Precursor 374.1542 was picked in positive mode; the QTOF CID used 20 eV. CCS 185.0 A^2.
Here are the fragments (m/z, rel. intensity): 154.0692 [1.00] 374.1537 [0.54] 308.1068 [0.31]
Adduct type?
[M+H]+
Molecular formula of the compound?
C19H23N3O3S
Peak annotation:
308.1068 C14H18N3O3S+; 154.0692 C8H12NS+
Double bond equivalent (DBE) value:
10
Substructure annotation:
amide, imide, thiazole
Connectivity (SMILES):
Cc1nc(C(C)(C)NC(=O)CN2C(=O)C3C4C=CC(C4)C3C2=O)sc1C
